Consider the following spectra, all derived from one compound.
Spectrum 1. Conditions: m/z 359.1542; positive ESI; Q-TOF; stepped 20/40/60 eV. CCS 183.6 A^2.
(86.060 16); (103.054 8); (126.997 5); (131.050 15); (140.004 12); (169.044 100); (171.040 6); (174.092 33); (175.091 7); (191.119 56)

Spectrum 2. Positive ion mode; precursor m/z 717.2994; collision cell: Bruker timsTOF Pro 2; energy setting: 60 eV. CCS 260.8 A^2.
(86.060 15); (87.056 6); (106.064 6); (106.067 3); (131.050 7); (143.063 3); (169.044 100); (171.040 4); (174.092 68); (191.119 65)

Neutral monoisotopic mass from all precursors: 358.1469 from 359.1542 as [M+H]+, 358.1461 from 717.2994 as [2M+H]+.
- Based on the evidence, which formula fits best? C18H22N4O2S
- Which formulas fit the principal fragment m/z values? from the [2M+H]+ precursor, 191.119 C11H15N2O+, 174.092 C11H12NO+, 169.044 C7H9N2OS+, 131.050 C9H7O+, 86.060 C4H8NO+
- Proposed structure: C1(=O)CC(c2ccccc2)N(C(=O)Nc2ncc(CCC)s2)CCN1
